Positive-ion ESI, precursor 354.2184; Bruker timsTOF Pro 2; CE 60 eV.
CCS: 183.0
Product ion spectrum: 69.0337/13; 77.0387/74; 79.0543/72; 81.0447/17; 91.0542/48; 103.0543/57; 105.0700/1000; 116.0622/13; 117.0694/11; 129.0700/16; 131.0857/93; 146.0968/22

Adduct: [M+H]+
Formula: C21H27N3O2
Smiles: C1Cc2ccccc2CN(C(=O)C2CCOC2c2cnn(C(C)C)c2)C1
